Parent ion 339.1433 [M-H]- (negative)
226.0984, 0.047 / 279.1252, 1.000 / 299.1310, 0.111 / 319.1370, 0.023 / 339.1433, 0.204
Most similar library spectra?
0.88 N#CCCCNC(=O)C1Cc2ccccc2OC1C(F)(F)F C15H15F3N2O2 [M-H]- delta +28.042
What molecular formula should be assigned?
C16H19F3N4O
Any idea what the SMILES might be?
CN(CC(F)(F)F)C(=O)N1CCCCC1c1nc2ccccc2[nH]1
Instrument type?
Bruker timsTOF Pro 2
Collision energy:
20 eV
Collision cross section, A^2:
177.1
